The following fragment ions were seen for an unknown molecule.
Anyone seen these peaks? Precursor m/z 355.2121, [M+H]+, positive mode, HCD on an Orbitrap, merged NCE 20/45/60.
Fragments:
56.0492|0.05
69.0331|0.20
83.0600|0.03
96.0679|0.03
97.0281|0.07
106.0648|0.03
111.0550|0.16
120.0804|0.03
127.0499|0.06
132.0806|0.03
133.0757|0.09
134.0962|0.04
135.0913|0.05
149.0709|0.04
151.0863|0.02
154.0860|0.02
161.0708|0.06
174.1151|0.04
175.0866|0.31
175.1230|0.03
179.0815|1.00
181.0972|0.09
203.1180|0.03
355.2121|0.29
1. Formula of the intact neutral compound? C20H26N4O2
2. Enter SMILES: Cn1ccnc1C1OCCC1C(=O)N1CCCN(c2ccccc2)CC1
